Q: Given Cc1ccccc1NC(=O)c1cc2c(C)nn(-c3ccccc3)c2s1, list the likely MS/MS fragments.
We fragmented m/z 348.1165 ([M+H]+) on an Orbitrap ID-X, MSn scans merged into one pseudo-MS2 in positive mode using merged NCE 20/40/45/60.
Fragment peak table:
masses <- c(241.043, 128.049, 348.116, 77.038, 51.023, 182.084, 213.048, 95.049, 172.021, 181.076, 169.076, 110.006, 68.979, 215.064, 105.045, 154.065, 183.092, 186.037, 200.040, 91.054)
heights <- c(100, 76, 52, 22, 18, 15, 14, 11, 9, 8, 6, 5, 5, 5, 5, 3, 3, 3, 3, 2)
ann <- c("C13H9N2OS+", NA, "C20H18N3OS+", "C6H5+", NA, NA, "C12H9N2S+", NA, NA, NA, NA, NA, NA, "C12H11N2S+", NA, NA, NA, NA, "C11H8N2S+", "C7H7+")
